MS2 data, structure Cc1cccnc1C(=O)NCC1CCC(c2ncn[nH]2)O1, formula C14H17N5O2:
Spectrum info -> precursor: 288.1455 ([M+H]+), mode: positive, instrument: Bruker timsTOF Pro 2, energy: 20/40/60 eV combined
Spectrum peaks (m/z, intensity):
92.051 62 C6H6N+
96.057 4 C4H6N3+
98.036 15 C3H4N3O+
107.061 2 C6H7N2+
108.057 12 C5H6N3+
110.068 4
120.046 13 C7H6NO+
124.088 4 C6H10N3+
134.072 27 C7H8N3+
137.072 6 C7H9N2O+
149.072 3 C8H9N2O+
152.083 47 C7H10N3O+
219.114 2 C12H15N2O2+
252.125 4 C14H14N5+
270.136 30 C14H16N5O+
288.146 100 C14H18N5O2+
